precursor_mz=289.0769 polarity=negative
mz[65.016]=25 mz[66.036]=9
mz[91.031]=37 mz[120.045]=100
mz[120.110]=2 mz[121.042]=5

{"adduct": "[M-H]-", "formula": "C13H14N4O2S", "fragments": "91.031 C5H3N2-; 66.036 C4H4N-", "groups": "nitrile; sulfonamide; benzene ring; pyrazole", "smiles": "c1ccc(CS(=O)(=O)Nc2[nH]nc(C)c2C#N)cc1C", "name": "N-(4-cyano-3-methyl-1H-pyrazol-5-yl)-1-(3-methylphenyl)methanesulfonamide", "instrument": "Bruker timsTOF Pro 2", "collision_energy": "60 eV", "ccs": "160.3"}
